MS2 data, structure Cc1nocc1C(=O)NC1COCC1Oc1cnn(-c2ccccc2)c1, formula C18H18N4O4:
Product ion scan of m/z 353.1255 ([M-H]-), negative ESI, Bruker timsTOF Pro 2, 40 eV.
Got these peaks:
strong (>30%): 132.046 159.057
medium (5-30%): 77.040 84.009 104.051 108.046 131.038 158.049
